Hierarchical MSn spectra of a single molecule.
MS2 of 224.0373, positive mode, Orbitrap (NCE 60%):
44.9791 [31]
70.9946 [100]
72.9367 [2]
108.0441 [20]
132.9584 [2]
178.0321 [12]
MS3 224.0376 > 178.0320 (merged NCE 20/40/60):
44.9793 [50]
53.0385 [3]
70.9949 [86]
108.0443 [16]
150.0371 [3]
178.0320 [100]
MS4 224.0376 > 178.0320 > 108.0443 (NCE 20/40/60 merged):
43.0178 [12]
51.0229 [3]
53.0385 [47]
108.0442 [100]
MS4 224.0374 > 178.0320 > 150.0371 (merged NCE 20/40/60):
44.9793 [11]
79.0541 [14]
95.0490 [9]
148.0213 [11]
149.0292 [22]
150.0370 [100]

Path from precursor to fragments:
C10H10NO3S+ -(CH2O2)-> C9H8NOS+ -(CO)-> C8H8NS+
Q: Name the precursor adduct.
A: [M+H]+
Q: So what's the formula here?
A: C10H9NO3S
Q: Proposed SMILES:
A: Cc1ccc(-c2nc(CC(=O)O)cs2)o1
